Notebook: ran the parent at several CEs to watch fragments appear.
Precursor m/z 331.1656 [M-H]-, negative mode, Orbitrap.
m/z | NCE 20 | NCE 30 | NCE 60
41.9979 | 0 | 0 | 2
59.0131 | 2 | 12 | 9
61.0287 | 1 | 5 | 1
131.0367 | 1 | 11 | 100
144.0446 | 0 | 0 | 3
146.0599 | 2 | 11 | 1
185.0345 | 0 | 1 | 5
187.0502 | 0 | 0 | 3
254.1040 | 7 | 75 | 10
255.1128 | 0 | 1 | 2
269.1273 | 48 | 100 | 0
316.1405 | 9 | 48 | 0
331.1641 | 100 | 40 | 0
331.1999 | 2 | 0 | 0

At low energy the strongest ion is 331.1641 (C18H23N2O4-), but at high energy 131.0367 (C8H5NO-) outgrows it.
Formula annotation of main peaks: 316.1405 C17H20N2O4-, 269.1273 C16H17N2O2-, 254.1040 C15H14N2O2-, 146.0599 C9H8NO-, 131.0367 C8H5NO-, 59.0131 C2H3O2-
Which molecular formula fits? C18H24N2O4
Give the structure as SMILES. COc1ccc2cc(C(=O)NCC3(OCCO)CCCC3)[nH]c2c1
